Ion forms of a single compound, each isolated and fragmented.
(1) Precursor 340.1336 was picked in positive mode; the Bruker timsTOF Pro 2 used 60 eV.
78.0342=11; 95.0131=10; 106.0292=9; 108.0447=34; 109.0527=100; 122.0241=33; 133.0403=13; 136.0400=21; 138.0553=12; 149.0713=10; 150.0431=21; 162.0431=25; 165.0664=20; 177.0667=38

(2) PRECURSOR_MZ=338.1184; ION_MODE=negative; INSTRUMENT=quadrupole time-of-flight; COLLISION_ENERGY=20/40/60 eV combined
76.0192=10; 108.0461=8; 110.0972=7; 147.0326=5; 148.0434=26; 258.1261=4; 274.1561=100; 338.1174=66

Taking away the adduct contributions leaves 339.1263 from 340.1336 as [M+H]+; 339.1257 from 338.1184 as [M-H]-.
1. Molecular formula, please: C15H21N3O4S
2. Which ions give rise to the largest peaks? from the [M-H]- precursor, 148.0434 C5H10NO2S-; 147.0326 C8H5NO2-; 108.0461 C6H6NO-; 76.0192 C5H2N-
3. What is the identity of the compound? N-cyclopentyl-1-(6-methoxypyridine-3-carbonyl)azetidine-3-sulfonamide
4. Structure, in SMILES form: COc1ccc(C(=O)N2CC(S(=O)(=O)NC3CCCC3)C2)cn1
